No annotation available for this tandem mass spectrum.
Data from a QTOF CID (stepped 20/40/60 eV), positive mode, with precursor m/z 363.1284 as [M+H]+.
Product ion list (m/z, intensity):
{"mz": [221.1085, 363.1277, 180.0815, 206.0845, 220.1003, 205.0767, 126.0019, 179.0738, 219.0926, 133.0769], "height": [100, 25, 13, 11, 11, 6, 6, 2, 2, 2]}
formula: C20H18N4OS
smiles: Cc1nc(C(=O)NC(c2ccccc2)c2nc3ccccc3n2C)cs1
